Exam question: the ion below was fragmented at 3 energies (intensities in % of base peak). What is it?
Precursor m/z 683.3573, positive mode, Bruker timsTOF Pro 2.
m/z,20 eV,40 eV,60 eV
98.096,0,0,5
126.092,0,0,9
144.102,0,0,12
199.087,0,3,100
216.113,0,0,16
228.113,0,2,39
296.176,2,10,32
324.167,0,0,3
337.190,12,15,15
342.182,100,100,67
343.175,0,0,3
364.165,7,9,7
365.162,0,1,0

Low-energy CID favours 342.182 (C19H24N3O3+), whereas high-energy CID favours 199.087 (C12H11N2O+).
1. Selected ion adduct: [2M+H]+
2. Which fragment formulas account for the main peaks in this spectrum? 342.182 C19H24N3O3+, 296.176 C18H22N3O+, 228.113 C13H14N3O+, 216.113 C12H14N3O+, 199.087 C12H11N2O+, 144.102 C7H14NO2+
3. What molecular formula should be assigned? C19H23N3O3
4. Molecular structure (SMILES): Cc1ccc(-c2cc(C(=O)N3CCC(C)(C(=O)O)CC3)n[nH]2)c(C)c1
